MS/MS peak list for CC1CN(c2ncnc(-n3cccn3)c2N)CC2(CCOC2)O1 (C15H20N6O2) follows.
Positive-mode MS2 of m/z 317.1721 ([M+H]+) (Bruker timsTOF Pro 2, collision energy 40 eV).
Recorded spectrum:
83.050 (999, C5H7O+), 176.086 (274), 187.074 (566), 189.089 (367, C8H9N6+), 200.086 (508), 214.097 (374, C12H12N3O+), 217.120 (462, C10H13N6+), 229.120 (766, C11H13N6+)
Collision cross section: 171.5
